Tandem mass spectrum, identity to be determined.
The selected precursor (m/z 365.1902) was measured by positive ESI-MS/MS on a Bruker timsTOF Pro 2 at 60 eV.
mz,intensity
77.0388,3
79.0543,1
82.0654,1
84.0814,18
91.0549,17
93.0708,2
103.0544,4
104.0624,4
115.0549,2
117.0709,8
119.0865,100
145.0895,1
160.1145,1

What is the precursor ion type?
[M+H]+
Monoisotopic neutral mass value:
364.1821
What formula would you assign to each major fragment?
119.0865 C9H11+, 117.0709 C9H9+, 104.0624 C8H8+, 103.0544 C8H7+, 91.0549 C7H7+, 84.0814 C5H10N+, 77.0388 C6H5+
Product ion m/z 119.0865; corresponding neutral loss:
C10H18N2O3S
Composition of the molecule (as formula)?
C19H28N2O3S
Can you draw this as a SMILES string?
C(C(=O)N1CCC(N2CCS(=O)(=O)CC2)CC1)c1cc(C)ccc1C
